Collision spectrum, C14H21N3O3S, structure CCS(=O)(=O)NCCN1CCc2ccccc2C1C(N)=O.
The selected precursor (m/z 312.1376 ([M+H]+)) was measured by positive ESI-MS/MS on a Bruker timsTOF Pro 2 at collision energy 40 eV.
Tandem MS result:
M/Z;norm. int.;Ion
108.0120;3;C2H6NO2S+
117.0703;3;C9H9+
130.0656;3;C9H8N+
132.0812;99;C9H10N+
136.0432;34;C4H10NO2S+
145.0885;15;C10H11N+
158.0966;2;C11H12N+
173.1078;22;C11H13N2+
175.1236;6;C11H15N2+
267.1168;100;C13H19N2O2S+
Ion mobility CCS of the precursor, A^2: 168.6
